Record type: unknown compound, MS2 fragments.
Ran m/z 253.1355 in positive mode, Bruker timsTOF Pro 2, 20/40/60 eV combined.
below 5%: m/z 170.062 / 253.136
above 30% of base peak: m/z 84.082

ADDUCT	[M+H]+
FRAGMENTS	84.082 C5H10N+
FORMULA	C13H17FN2O2
SMILES	COc1cc(F)cc(NC(=O)C2CCCCN2)c1
NAME	(2S)-N-(3-fluoro-5-methoxyphenyl)piperidine-2-carboxamide
